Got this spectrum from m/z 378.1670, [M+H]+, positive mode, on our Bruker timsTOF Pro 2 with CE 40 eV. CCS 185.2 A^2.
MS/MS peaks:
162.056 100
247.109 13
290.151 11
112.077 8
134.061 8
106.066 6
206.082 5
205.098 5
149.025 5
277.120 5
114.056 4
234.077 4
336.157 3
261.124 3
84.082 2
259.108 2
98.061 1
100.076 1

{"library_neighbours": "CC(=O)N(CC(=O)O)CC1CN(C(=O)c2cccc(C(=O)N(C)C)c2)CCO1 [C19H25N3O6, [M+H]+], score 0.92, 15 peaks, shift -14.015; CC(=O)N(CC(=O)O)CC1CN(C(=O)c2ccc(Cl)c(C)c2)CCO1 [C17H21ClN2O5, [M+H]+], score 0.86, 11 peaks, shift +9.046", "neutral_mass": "377.1587", "candidate_formulas": "C21H22F3NO2 (-1.4 ppm), C17H29FNO3PS (+2.0 ppm), C18H23N3O6 (+2.8 ppm), C11H28FN5O4S2 (+8.1 ppm); 87 CHNOPSFCl formulas within 10 ppm", "formula": "C18H23N3O6", "precursor_ion": "C18H24N3O6+", "fragments": "290.151 C15H20N3O3+; 247.109 C13H15N2O3+; 206.082 C11H12NO3+; 205.098 C11H13N2O2+; 162.056 C9H8NO2+; 134.061 C8H8NO+; 112.077 C6H10NO+; 106.066 C7H8N+", "smiles": "CC(=O)N(CC(=O)O)CC1CN(C(=O)c2cccc(C(=O)NC)c2)CCO1"}
